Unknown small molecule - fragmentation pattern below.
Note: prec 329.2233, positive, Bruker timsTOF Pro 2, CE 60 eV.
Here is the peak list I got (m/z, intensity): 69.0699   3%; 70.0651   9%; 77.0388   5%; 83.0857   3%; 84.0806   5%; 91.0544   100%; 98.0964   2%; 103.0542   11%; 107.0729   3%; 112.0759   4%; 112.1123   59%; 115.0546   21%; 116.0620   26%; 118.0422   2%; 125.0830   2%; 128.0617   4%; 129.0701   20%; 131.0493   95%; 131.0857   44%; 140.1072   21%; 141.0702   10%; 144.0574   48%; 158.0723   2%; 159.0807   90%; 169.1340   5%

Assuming [M+H]+, what neutral mass results? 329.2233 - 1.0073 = 328.2160 Da.
Candidate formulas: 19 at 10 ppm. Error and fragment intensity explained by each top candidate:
C20H28N2O2 +2.9 ppm, 98%
C15H29ClN6 +5.5 ppm, 55%
C13H25FN8O +7.6 ppm, 60%
Assigned: C20H28N2O2; ppm error +2.9; rings + double bonds 8.
Fragment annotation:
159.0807 C11H11O+, loss of C9H18N2O
144.0574 C10H8O+, loss of C10H21N2O
131.0493 C9H7O+, loss of C11H22N2O
112.1123 C7H14N+, loss of C13H15NO2
91.0544 C7H7+, loss of C13H22N2O2
Cleaved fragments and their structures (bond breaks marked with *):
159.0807 *Cc1c(CC)oc2ccccc12
144.0574 *c1c(CC)oc2ccccc12
112.1123 *C1(C)CCN(C)CC1
These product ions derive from CCc1oc2ccccc2c1CN(C)C(=O)C1(C)CCN(C)CC1, molecular formula C20H28N2O2.
